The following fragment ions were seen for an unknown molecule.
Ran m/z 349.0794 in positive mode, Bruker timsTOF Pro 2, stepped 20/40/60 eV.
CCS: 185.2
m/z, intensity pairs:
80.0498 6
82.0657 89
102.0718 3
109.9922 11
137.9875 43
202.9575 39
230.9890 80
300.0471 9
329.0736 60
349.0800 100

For [M+H]+ the neutral molecule weighs 349.0794 - 1.0073 = 348.0721.
Tolerance 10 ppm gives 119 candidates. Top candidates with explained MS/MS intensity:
C14H16Cl2F2N4 +0.3 ppm, 100%
C12H17FN4O3S2 -1.4 ppm, 100%
C9H15F3N4O5S +1.7 ppm, 100%
C14H18ClFN2O3S +3.0 ppm, 100%
C14H18ClFN2O3S or C14H16Cl2F2N4? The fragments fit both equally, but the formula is C14H18ClFN2O3S (+3.0 ppm, RDBE 6).
Fragments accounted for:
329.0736 C14H18ClN2O3S+, loss of hydrogen fluoride (FH)
300.0471 C13H15ClNO3S+, loss of CH4FN
230.9890 C9H8ClO3S+, loss of C5H11FN2
202.9575 C7H4ClO3S+, loss of C7H15FN2
82.0657 C5H8N+, loss of C9H11ClFNO3S
Substructures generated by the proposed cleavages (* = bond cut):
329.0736 *C1CNCCC1NC(=O)c1cc(S(=O)(=O)CC)ccc1Cl
230.9890 *C(=O)c1cc(S(=O)(=O)CC)ccc1Cl
202.9575 *C(=O)c1cc(S(*)(=O)=O)ccc1Cl
82.0657 *C1CCNCC1*
Annotation: CCS(=O)(=O)c1ccc(Cl)c(C(=O)NC2CCNCC2F)c1, C14H18ClFN2O3S
